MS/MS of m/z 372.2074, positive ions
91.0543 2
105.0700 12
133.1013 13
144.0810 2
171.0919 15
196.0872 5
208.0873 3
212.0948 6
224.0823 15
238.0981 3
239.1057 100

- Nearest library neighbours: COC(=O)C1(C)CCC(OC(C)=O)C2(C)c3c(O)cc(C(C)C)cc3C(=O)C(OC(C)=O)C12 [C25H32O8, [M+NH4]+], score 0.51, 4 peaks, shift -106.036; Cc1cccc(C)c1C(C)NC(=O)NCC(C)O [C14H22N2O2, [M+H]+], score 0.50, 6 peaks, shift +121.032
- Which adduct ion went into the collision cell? [M+H]+
- Formulas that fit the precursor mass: C18H30ClF4N (-0.4 ppm), C24H25N3O (+1.0 ppm), C13H28ClF2N7O (-2.9 ppm), C16H29F4N3S (-4.6 ppm); 25 CHNOPSFCl formulas within 5 ppm
- From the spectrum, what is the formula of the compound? C24H25N3O
- Annotate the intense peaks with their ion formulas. 239.1057 C14H13N3O+, 224.0823 C13H10N3O+, 133.1013 C10H13+
- What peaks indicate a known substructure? 91.0543 = benzyl/tropylium
- What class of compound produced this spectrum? Organoheterocyclic compounds > Benzimidazoles > Phenylbenzimidazoles
- 2D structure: COc1ccc(-n2cnc3cc(NCc4ccc(C(C)C)cc4)ccc32)cc1
- Which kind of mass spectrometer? Orbitrap ID-X
- Collision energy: 60% (normalized)
